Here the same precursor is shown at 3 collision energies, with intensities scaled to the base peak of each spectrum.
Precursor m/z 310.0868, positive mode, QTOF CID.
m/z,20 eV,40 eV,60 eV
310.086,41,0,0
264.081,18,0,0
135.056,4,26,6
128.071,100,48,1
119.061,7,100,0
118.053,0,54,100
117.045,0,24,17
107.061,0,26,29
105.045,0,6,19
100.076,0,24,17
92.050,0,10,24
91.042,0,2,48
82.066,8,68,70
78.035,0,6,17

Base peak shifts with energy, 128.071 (C6H10NO2+) first, then 118.053 (C7H6N2+) at the top of the ramp.
Q: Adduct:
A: [M+H]+
Q: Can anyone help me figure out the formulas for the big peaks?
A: 264.081 C12H14N3O2S+, 128.071 C6H10NO2+, 119.061 C7H7N2+, 118.053 C7H6N2+, 117.045 C7H5N2+, 105.045 C6H5N2+, 100.076 C5H10NO+, 92.050 C6H6N+
Q: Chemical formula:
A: C13H15N3O4S
Q: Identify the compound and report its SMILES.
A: Cc1ncc(S(=O)(=O)N2CC(C)C(C(=O)O)C2)cc1C#N
Q: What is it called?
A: rac-(3R,4R)-1-[(5-cyano-6-methylpyridin-3-yl)sulfonyl]-4-methylpyrrolidine-3-carboxylic acid
